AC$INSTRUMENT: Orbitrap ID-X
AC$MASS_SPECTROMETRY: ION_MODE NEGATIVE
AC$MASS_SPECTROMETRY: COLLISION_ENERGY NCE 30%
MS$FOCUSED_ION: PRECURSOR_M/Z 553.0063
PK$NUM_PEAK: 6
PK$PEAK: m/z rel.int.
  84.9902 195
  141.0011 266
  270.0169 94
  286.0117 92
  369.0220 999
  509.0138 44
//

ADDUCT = [M-H]-
FORMULA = C21H13ClF6N2O5S
SMILES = O=C(O)c1ccc(S(=O)(=O)N(Cc2ccc(OC(F)(F)F)cc2)c2ncc(C(F)(F)F)cc2Cl)cc1
